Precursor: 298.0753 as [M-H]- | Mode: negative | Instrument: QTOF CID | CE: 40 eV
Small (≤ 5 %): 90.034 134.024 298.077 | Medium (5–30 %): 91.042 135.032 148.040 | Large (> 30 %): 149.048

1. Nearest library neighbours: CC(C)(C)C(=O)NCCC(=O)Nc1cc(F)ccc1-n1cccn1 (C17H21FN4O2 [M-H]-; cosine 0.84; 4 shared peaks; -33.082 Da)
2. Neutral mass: 299.0827
3. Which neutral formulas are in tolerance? C11H19F2NO2S2 (+0.2 ppm), C13H17NO5S (-0.6 ppm), C8H16Cl2FN7 (-0.8 ppm), C7H15F5N3O2P (+1.2 ppm); 38 CHNOPSFCl formulas within 10 ppm
4. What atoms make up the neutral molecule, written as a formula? C13H17NO5S
5. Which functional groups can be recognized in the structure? ester, methoxy, aniline nitrogen, sulfonamide, benzene ring
6. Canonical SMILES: COC(=O)c1ccc(NS(=O)(=O)CC2CCCO2)cc1
